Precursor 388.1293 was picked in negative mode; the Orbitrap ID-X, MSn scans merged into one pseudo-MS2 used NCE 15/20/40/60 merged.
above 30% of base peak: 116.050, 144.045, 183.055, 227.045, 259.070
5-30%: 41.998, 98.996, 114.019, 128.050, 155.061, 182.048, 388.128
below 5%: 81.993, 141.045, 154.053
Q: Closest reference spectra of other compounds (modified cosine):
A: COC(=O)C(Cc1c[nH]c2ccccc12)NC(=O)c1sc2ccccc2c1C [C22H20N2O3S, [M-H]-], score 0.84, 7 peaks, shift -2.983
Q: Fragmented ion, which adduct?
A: [M-H]-
Q: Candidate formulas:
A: C14H24Cl2F3N5 (+1.3 ppm), C20H21F2N3OS (-2.0 ppm), C22H19N3O4 (-2.5 ppm), C12H20ClF4N7O (+3.0 ppm), C15H25ClN5O3P (-4.6 ppm); 59 CHNOPSFCl formulas within 5 ppm
Q: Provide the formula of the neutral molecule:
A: C22H19N3O4
Q: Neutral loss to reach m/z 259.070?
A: C9H7N
Q: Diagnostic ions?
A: 41.998 = cyanate
Q: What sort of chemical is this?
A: Organic acids and derivatives > Carboxylic acids and derivatives
Q: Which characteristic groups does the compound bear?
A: ester, amide, methoxy, benzene ring, pyridine, indole
Q: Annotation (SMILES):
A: COC(=O)C(Cc1c[nH]c2ccccc12)NC(=O)c1cc(=O)[nH]c2ccccc12
